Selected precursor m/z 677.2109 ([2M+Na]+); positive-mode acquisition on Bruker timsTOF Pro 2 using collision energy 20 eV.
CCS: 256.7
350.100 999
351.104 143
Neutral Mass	327.1107
Formula	C18H17NO5
